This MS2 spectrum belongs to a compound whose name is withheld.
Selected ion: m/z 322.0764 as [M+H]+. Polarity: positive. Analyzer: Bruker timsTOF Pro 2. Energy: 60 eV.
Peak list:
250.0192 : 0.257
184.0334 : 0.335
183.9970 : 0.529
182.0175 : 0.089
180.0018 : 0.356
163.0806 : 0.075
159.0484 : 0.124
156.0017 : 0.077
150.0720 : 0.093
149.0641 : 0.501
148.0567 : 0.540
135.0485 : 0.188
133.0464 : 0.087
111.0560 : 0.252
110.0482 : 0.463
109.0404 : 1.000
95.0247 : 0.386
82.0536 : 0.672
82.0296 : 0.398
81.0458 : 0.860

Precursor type [M+H]+; M(neutral) = 322.0764 - 1.0073 = 321.0691 Da.
10 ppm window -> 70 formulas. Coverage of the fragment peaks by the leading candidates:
C10H10F3N5O4 +2.0 ppm, 100%
C15H13ClFN3O2 +3.4 ppm, 100%
C13H9F2N5O3 +5.5 ppm, 100%
NOTE: C15H13ClFN3O2 and C10H10F3N5O4 tie on coverage -> reporting C15H13ClFN3O2 (+3.4 ppm, RDBE 10)
Which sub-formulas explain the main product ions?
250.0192 C11H6ClFN3O+, loss of C4H8O
184.0334 C9H8ClFN+, loss of C6H6N2O2
183.9970 C8H4ClFNO+, loss of C7H10N2O
180.0018 C9H4ClFN+, loss of C6H10N2O2
149.0641 C9H8FN+, loss of C6H6ClN2O2
148.0567 C9H7FN+, loss of C6H7ClN2O2
82.0536 C4H6N2+, loss of C11H8ClFNO2
Q: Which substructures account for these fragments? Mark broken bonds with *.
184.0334 *N1CCCc2ccc(Cl)c(F)c21
149.0641 *c1ccc2c(c1F)N(*)CCC2
148.0567 *c1ccc2c(c1F)N(*)CCC2
This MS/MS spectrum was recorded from COc1nccc(C(=O)N2CCCc3ccc(Cl)c(F)c32)n1, which has the formula C15H13ClFN3O2.
